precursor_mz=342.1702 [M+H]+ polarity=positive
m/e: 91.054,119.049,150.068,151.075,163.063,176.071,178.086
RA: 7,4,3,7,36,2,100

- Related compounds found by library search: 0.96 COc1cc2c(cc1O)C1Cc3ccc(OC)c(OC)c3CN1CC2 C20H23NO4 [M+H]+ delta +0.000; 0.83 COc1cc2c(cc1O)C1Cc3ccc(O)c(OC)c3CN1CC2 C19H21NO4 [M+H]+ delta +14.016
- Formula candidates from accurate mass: C12H25ClFN5O3 (-0.2 ppm), C20H23NO4 (+0.6 ppm), C13H20F5N5 (-2.8 ppm), C15H23F4NO3 (+4.4 ppm); 19 CHNOPSFCl formulas within 5 ppm
- Which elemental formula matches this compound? C20H23NO4
- Class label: Protoberberine alkaloids and derivatives
- Deduced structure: COc1cc2c(cc1O)CCN1Cc3c(ccc(OC)c3OC)CC21
- Substance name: (+)-Corypalmine
- Source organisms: Annona leptopetala, Guatteria friesiana, Corydalis turtschaninovii, Corydalis nobilis and 10 more
- Instrument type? Orbitrap ID-X
- CE: NCE 60%
